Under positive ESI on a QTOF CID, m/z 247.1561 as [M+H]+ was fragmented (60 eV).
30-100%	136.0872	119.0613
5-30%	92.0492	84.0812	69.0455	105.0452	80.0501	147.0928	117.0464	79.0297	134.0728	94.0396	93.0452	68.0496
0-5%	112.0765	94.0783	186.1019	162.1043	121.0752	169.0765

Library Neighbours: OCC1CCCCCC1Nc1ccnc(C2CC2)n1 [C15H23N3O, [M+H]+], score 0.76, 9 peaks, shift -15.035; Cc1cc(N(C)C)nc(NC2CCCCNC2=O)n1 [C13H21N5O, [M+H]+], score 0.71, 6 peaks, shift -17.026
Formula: C13H18N4O
Fragments: 136.0872 C7H10N3+, 119.0613 C7H7N2+, 92.0492 C6H6N+, 84.0812 C5H10N+, 69.0455 C3H5N2+
Diagnostic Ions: 84.0812 = tetrahydropyridinium (piperidine type)
Groups: lactam; pyrimidine
Smiles: CC1NC(=O)CCC1Nc1ccnc(C2CC2)n1
